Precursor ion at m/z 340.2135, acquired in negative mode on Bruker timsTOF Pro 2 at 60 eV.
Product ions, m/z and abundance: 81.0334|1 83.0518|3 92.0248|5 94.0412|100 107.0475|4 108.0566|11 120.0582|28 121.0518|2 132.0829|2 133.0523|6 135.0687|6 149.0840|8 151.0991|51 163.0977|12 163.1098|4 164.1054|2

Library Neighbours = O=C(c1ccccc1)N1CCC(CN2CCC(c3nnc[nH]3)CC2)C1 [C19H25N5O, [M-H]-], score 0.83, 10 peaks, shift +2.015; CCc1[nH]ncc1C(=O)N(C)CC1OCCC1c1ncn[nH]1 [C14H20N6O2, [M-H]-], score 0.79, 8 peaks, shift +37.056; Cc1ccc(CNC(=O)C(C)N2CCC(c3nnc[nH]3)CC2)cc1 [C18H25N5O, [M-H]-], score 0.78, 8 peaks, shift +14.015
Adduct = [M-H]-
Neutral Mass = 341.2216
Formula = C19H27N5O
Fragments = 163.0977 C8H11N4-; 151.0991 C7H11N4-; 149.0840 C7H9N4-; 135.0687 C6H7N4-; 120.0582 C6H6N3-; 108.0566 C5H6N3-; 94.0412 C4H4N3-; 92.0248 C4H2N3-
Rdbe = 9
Groups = amide, tertiary amine, benzene ring, piperidine
Name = N-benzyl-N-(propan-2-yl)-2-[4-(4H-1,2,4-triazol-3-yl)piperidin-1-yl]acetamide
Smiles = CC(C)N(Cc1ccccc1)C(=O)CN1CCC(c2nnc[nH]2)CC1
